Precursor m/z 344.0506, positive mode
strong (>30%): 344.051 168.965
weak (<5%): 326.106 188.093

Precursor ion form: [M+H]+
Neutral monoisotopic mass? 343.0433
What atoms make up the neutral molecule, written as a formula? C15H14BrN5
Q: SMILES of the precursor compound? Cc1cnn(-c2cc(NCc3ccc(Br)cc3)ncn2)c1
Instrument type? Orbitrap ID-X
Energy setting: NCE 20%
